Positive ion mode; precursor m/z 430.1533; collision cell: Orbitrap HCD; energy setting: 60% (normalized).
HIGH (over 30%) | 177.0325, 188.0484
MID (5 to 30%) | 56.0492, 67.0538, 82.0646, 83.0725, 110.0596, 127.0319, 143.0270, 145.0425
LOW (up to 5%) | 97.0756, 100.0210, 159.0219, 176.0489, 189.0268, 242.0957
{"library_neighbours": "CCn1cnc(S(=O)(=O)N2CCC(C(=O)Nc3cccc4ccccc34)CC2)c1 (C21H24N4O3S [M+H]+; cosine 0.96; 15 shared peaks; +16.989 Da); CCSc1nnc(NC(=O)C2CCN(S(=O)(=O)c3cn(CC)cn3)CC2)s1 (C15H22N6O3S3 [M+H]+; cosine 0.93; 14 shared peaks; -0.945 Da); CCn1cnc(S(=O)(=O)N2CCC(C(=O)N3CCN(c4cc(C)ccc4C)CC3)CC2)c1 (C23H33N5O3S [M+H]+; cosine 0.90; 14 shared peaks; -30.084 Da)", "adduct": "[M+H]+", "neutral_mass": "429.1471", "formula": "C20H23N5O4S", "smiles": "c1ccc(NC(=O)C2CCN(S(=O)(=O)c3cn(CC)cn3)CC2)cc1-c1ccno1", "name": "1-[(1-ETHYL-1H-IMIDAZOL-4-YL)SULFONYL]-N-[3-(1,2-OXAZOL-5-YL)PHENYL]PIPERIDINE-4-CARBOXAMIDE"}
